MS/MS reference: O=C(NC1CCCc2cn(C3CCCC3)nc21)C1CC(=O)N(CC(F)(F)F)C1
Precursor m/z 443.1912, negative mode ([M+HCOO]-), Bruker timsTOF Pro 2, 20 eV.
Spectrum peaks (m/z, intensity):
(286.1552 21)
(377.1806 16)
(397.1857 100)
